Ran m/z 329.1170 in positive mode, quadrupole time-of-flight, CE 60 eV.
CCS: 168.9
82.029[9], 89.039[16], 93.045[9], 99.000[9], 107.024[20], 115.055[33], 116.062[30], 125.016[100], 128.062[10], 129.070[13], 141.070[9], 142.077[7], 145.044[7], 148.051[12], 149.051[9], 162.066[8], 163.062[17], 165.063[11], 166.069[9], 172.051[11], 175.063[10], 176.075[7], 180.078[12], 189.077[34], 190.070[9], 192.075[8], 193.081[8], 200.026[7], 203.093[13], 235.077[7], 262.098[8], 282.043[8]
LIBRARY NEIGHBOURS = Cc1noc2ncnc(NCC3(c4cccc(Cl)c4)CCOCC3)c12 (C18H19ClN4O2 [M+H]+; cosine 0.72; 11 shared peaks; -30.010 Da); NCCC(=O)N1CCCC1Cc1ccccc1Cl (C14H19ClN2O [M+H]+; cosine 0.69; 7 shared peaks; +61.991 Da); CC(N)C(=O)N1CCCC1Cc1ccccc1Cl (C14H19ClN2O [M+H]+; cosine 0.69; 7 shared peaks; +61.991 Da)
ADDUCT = [M+H]+
CANDIDATE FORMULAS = C9H19Cl2FN8 (+1.1 ppm), C17H17ClN4O (+1.9 ppm), C12H19F3N2O3S (+8.8 ppm); 66 CHNOPSFCl formulas within 10 ppm
FORMULA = C17H17ClN4O
GROUPS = benzene ring; pyrrolidine; pyrimidine; aryl chloride
SMILES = C1CCC(Cc2ccccc2Cl)N1c1ncnc2onc(C)c12
